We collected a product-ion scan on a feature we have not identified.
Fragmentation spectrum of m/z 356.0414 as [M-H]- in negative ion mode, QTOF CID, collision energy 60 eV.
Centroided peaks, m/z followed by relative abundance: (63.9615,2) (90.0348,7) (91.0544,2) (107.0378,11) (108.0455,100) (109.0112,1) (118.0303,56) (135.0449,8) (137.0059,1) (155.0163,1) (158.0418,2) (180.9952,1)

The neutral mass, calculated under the [M-H]- assumption, is 356.0414 + 1.0073 = 357.0487 Da.
Of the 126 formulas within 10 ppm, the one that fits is C15H13F2NO5S (+1.2 ppm, RDBE 9).
Assign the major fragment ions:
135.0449 C8H7O2-, loss of C7H5F2NO3S
118.0303 C7H4NO-, loss of C8H8F2O4S
108.0455 C6H6NO-, loss of C9H6F2O4S
107.0378 C6H5NO-, loss of C9H7F2O4S
90.0348 C6H4N-, loss of C9H8F2O5S
Confirmed: Cc1ccc(C(=O)O)cc1S(=O)(=O)Nc1ccccc1OC(F)F (C15H13F2NO5S).
